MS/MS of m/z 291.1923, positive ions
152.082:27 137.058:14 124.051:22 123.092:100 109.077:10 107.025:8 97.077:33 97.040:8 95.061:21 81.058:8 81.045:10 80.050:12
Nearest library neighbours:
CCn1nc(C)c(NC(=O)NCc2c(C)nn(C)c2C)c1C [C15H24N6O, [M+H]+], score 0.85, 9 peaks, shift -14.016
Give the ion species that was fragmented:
[M+H]+
Formula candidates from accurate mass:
C14H22N6O (-1.7 ppm), C9H22F4N6 (+2.8 ppm), C13H26N2O5 (+2.9 ppm); 11 CHNOPSFCl formulas within 10 ppm
What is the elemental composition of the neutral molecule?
C14H22N6O
Product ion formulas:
152.082 C7H10N3O+; 124.051 C5H6N3O+; 123.092 C7H11N2+; 109.077 C6H9N2+; 97.077 C5H9N2+; 95.061 C5H7N2+; 81.045 C4H5N2+; 80.050 C5H6N+
Substructures:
urea, pyrazole
Structure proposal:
n1(C)cc(NC(=O)NC(C)c2cnn(C)c2C)c(CC)n1
Instrument:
Bruker timsTOF Pro 2
Energy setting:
60 eV
Collision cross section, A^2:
173.8
